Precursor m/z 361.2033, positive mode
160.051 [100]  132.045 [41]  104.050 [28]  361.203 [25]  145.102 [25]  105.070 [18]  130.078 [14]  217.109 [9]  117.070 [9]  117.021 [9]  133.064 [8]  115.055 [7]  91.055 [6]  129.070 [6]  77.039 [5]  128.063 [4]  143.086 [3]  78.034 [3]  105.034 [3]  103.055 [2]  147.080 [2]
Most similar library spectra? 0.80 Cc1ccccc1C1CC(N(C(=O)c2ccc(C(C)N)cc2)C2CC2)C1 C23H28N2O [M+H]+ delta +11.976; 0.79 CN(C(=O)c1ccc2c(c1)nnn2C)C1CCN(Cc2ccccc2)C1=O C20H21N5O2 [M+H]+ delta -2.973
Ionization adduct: [M+H]+
Neutral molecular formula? C22H24N4O
Annotated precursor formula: C22H25N4O+
Annotated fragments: 160.051 C8H6N3O+, 145.102 C11H13+, 130.078 C10H10+, 105.070 C8H9+, 104.050 C7H6N+
SMILES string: Cc1ccccc1C1CC(N(C(=O)c2ccc3c(c2)nnn3C)C2CC2)C1
Instrument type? Bruker timsTOF Pro 2
Which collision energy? 20/40/60 eV combined
CCS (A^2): 195.0
